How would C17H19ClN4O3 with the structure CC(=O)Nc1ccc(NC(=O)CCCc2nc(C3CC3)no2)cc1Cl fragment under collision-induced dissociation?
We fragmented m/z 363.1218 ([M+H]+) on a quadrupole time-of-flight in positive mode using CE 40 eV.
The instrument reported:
mz,intensity
83.060,100
96.044,28
108.045,15
125.071,27
137.071,18
141.022,24
149.071,16
150.079,14
151.087,26
185.048,41
221.047,21
253.074,17
Ion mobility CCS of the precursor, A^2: 191.8
